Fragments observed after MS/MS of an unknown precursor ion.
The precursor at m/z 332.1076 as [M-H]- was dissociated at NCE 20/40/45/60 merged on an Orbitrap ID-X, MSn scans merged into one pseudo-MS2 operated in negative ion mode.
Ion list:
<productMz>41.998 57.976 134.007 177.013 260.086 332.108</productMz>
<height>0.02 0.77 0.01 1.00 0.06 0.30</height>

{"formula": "C16H19N3O3S", "smiles": "CCOC(=O)N1CCC(n2c(=S)[nH]c3ccccc3c2=O)CC1"}
